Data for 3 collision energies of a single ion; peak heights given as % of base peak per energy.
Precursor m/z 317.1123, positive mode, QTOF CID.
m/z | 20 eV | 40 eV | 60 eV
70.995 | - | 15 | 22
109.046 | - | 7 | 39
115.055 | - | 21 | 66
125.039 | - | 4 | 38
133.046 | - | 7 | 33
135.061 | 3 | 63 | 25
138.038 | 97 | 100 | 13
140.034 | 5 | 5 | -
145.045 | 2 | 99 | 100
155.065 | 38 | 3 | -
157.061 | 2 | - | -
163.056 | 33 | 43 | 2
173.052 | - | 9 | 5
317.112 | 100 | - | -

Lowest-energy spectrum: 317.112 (C17H18FN2OS+) on top. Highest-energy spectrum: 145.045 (C10H6F+) on top.
ADDUCT: [M+H]+
FORMULA: C17H17FN2OS
SMILES: O=C(NCc1csc(C2CC2)n1)C1CC1c1ccc(F)cc1
